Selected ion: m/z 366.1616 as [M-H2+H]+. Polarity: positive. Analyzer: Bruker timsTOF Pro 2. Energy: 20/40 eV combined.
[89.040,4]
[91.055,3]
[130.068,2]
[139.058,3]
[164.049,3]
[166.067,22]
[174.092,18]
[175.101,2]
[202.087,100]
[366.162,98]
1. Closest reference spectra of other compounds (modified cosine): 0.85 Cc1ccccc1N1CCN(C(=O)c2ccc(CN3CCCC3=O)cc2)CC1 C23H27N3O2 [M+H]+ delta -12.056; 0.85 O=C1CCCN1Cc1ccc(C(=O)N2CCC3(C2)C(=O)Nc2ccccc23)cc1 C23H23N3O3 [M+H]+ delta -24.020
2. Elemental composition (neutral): C21H22FN3O2
3. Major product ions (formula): 202.087 C12H12NO2+; 166.067 C9H9FNO+
4. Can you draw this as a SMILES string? O=C(Nc1ccc2c(c1F)CCNC2)c1ccc(CN2CCCC2=O)cc1
